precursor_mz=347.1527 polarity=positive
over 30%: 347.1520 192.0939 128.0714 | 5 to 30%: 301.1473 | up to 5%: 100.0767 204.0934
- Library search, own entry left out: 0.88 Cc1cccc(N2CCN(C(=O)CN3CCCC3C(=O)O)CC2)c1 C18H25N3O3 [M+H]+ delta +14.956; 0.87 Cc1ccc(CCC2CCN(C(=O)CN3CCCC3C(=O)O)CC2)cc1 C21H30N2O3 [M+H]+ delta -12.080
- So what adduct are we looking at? [M+H]+
- Exact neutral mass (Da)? 346.1441
- Top-ranked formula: C17H19FN4O3
- What's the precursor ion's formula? C17H20FN4O3+
- What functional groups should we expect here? carboxylic acid; amide; tertiary amine; benzene ring; pyrrolidine; pyrazole; aryl fluoride
- Structure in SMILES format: Cc1cc(NC(=O)CN2CCCC2C(=O)O)n(-c2ccc(F)cc2)n1
- Identified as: 1-({[1-(4-fluorophenyl)-3-methyl-1H-pyrazol-5-yl]carbamoyl}methyl)pyrrolidine-2-carboxylic acid
- MS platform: Bruker timsTOF Pro 2
- Collision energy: 20 eV
- CCS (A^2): 176.4
